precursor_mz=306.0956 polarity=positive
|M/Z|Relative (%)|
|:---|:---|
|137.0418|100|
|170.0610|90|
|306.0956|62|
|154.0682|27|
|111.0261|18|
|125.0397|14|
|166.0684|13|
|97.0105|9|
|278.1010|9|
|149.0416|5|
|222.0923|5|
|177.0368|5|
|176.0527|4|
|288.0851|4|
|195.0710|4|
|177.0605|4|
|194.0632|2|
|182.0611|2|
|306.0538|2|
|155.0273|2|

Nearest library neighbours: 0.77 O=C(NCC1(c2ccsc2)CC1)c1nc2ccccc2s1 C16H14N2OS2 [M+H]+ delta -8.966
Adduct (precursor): [M+H]+
Give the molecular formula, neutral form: C16H16FNO2S
Q: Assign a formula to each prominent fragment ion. 278.1010 C15H17FNOS+; 170.0610 C8H9FNO2+; 166.0684 C9H12NS+; 154.0682 C8H12NS+; 137.0418 C8H9S+; 125.0397 C7H6FO+; 111.0261 C6H7S+; 97.0105 C5H5S+
Propose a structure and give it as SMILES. C(NC(=O)COc1ccccc1F)C1(c2cccs2)CC1
MS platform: Orbitrap ID-X
Energy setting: NCE 15%
